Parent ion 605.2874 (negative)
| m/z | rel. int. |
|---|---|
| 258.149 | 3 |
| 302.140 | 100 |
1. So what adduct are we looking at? [2M-H]-
2. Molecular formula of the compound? C17H21NO4
3. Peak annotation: 302.140 C17H20NO4-; 258.149 C16H20NO2-
4. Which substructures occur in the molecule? carboxylic acid, amide, methoxy, benzene ring
5. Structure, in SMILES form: N(Cc1ccc(OC)c(C(=O)O)c1)C(=O)C1C2CCCCC21
6. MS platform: Bruker timsTOF Pro 2
7. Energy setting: 20 eV
8. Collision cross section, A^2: 240.8
